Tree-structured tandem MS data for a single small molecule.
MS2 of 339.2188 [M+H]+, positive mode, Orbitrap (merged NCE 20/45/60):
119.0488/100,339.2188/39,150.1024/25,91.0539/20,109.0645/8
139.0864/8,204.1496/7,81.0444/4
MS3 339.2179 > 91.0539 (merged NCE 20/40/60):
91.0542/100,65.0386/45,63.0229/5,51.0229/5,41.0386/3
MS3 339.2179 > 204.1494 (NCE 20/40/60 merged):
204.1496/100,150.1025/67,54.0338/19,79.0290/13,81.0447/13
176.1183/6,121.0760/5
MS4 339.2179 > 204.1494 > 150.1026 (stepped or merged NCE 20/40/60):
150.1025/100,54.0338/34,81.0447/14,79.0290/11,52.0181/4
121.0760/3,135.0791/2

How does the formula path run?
C20H27N4O+ -(C13H20N4O)-> C7H7+
C20H27N4O+ -(C8H9NO)-> C12H18N3+ -(C4H6)-> C8H12N3+
1. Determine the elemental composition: C20H26N4O
2. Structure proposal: Cc1ccccc1C(=O)NC1CCN(c2ccnc(C(C)C)n2)CC1
3. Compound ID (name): 2-methyl-N-{1-[2-(propan-2-yl)pyrimidin-4-yl]piperidin-4-yl}benzamide
